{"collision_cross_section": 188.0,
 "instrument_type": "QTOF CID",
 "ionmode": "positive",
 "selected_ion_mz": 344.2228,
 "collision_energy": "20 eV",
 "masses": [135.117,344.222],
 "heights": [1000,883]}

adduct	[M+H]+
neutral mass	343.2147
candidate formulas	C21H29NO3 (+2.3 ppm), C15H31F2NO5 (-4.4 ppm), C19H26FN5 (-5.0 ppm), C14H26FN7O2 (+6.8 ppm); 19 CHNOPSFCl formulas within 10 ppm
formula	C21H29NO3
smiles	COc1ccc(CCC(=O)NC23CC4CC(CC(C4)C2)C3)cc1OC
